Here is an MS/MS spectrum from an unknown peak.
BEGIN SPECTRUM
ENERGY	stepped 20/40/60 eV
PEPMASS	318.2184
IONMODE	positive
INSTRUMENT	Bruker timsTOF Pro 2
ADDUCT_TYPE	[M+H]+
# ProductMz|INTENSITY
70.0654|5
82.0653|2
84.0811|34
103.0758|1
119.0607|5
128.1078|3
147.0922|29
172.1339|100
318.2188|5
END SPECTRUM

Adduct [M+H]+ -> M = 318.2184 - 1.0073 = 317.2111 Da
The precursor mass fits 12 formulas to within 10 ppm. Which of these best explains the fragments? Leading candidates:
C15H28FN3O3 -1.1 ppm, 81%
C18H27N3O2 +2.5 ppm, 100%
C16H32NO3P -2.7 ppm, 81%
C17H32ClNO2 -3.3 ppm, 81%
Top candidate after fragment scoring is C18H27N3O2 at +2.5 ppm with RDBE 7.
Sub-formulas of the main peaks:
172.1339 C9H18NO2+, loss of C9H10N2
147.0922 C9H11N2+, loss of C9H17NO2
119.0607 C7H7N2+, loss of C11H21NO2
84.0811 C5H10N+, loss of C13H18N2O2
70.0654 C4H8N+, loss of C14H20N2O2; pyrrolinium (proline/pyrrolidine immonium)
We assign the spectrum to 1-ethoxy-3-[2-(1-ethyl-1H-1,3-benzodiazol-2-yl)pyrrolidin-1-yl]propan-2-ol, formula C18H27N3O2, SMILES CCOCC(O)CN1CCCC1c1nc2ccccc2n1CC.
